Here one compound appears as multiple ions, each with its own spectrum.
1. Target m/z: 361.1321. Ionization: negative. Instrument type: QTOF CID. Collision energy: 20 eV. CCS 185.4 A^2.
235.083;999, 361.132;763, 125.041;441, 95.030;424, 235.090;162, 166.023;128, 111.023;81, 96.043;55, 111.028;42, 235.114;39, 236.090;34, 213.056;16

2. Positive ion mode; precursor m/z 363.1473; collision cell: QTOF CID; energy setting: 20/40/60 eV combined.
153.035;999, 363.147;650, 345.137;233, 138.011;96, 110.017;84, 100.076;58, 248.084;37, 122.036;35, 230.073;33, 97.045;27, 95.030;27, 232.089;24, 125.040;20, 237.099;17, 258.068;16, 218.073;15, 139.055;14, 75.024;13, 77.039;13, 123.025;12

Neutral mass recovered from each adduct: 362.1394 from 361.1321 as [M-H]-; 362.1400 from 363.1473 as [M+H]+.
Anyone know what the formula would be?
C17H19FN4O4
Major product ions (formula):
from the [M+H]+ precursor, 345.137 C17H18FN4O3+, 248.084 C12H11FN3O2+, 230.073 C12H9FN3O+, 153.035 C8H6FO2+, 100.076 C5H10NO+
Output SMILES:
c1cn(CC(=O)N2CCOCC2)nc1NC(=O)c1c(F)cccc1OC
Name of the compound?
2-fluoro-6-methoxy-N-{1-[2-(morpholin-4-yl)-2-oxoethyl]-1H-pyrazol-3-yl}benzamide
